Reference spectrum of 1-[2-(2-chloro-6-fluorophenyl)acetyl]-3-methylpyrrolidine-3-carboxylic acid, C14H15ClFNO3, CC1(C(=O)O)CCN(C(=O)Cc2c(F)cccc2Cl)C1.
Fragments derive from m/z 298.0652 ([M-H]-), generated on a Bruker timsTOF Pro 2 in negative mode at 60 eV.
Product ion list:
MAJOR (> 30 %): [128.072 [C6H10NO2-]]
MODERATE (5–30 %): [85.029 [C4H5O2-] 130.029 [C8H4NO-]]
MINOR (≤ 5 %): [102.036 143.007 [C7H5ClF-] 149.029 [C8H4FNO-] 168.985]
